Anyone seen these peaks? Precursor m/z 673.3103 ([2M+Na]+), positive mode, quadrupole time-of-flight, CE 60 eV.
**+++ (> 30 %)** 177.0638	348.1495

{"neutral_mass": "325.1602", "formula": "C16H21F2N3O2", "fragments": "177.0638 C7H10N2NaO2+", "smiles": "CC(c1cc(F)ccc1F)N(C)C(=O)NCC(=O)N1CCCC1"}
